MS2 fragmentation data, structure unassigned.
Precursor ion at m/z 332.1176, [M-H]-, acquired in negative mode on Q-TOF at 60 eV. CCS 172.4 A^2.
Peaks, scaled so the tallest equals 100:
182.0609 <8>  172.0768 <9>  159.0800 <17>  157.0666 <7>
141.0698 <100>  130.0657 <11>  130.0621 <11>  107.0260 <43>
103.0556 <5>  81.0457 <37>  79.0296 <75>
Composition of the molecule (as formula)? C17H20ClN3O2. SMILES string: N(CC1(c2ccccc2Cl)CCOCC1)C(=O)Cc1ncc[nH]1.
